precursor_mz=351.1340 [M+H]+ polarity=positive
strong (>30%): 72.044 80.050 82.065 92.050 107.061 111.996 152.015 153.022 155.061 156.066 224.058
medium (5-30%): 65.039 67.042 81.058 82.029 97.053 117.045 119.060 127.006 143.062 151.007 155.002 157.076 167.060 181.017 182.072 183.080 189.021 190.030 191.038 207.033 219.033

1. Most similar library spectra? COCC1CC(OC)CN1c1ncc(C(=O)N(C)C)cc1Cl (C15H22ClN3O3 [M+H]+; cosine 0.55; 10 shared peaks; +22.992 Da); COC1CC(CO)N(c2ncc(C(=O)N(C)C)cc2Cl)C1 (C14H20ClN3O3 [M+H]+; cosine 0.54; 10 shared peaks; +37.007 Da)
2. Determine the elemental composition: C15H19ClN6O2
3. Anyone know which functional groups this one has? amide, methoxy, pyridine, pyrrolidine, aryl chloride
4. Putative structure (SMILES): COC1CN(c2ncc(C(=O)N(C)C)cc2Cl)CC1c1c[nH]nn1
5. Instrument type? Bruker timsTOF Pro 2
6. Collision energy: 60 eV
7. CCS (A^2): 183.3
